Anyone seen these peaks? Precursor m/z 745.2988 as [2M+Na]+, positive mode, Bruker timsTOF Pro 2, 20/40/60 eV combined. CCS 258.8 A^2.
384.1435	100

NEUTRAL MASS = 361.1539
FORMULA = C20H19N5O2
FRAGMENTS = 384.1435 C20H19N5NaO2+
